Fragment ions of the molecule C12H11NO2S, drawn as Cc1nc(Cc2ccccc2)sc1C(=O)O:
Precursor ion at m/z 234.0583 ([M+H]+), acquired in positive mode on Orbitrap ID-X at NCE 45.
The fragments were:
| m/z | rel. int. |
|---|---|
| 70.9950 | 2 |
| 72.0027 | 4 |
| 83.0127 | 4 |
| 84.0443 | 2 |
| 85.0106 | 7 |
| 86.0058 | 3 |
| 87.9977 | 3 |
| 91.0542 | 22 |
| 100.0215 | 13 |
| 110.0059 | 7 |
| 112.0215 | 6 |
| 112.0394 | 2 |
| 128.0164 | 13 |
| 156.0113 | 100 |
| 234.0584 | 6 |
